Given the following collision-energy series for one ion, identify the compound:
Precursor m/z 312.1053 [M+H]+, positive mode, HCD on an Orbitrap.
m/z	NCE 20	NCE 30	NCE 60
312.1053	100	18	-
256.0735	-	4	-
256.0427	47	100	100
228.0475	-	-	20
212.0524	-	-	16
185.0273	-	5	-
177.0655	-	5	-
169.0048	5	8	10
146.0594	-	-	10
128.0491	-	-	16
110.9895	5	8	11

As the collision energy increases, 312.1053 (C18H18NO2S+) gives way to 256.0427 (C14H10NO2S+) as the dominant ion.
Fragments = 256.0427 C14H10NO2S+; 228.0475 C13H10NOS+; 212.0524 C13H10NS+; 146.0594 C9H8NO+; 128.0491 C9H6N+
Formula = C18H17NO2S
Smiles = CCCCOC(=O)c1cc(-c2cccs2)nc2ccccc12
